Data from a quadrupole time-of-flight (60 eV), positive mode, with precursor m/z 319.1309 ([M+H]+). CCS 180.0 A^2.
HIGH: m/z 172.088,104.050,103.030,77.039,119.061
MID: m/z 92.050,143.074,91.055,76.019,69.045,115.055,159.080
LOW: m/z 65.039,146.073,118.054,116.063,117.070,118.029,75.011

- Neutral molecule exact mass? 318.1229
- Ion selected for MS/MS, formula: C17H15N6O+
- Molecular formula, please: C17H14N6O
- RDBE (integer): 14
- Functional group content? amide; nitrile; benzene ring; pyridine
- Candidate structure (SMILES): c1(C#N)ccc(C(=O)NCCc2nc(-c3ccccc3)n[nH]2)nc1
